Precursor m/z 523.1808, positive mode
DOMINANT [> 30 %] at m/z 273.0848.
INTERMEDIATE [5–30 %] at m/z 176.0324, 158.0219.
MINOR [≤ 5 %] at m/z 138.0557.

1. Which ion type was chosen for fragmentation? [2M+Na]+
2. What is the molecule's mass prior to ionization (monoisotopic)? 250.0954
3. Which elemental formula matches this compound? C12H14N2O4
4. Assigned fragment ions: 273.0848 C12H14N2NaO4+; 158.0219 C7H5NNaO2+
5. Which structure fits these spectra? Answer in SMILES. O=C(O)C1CCCN1C(=O)Cn1ccccc1=O
6. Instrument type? Bruker timsTOF Pro 2
7. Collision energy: 20/40/60 eV combined
8. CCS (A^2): 204.9
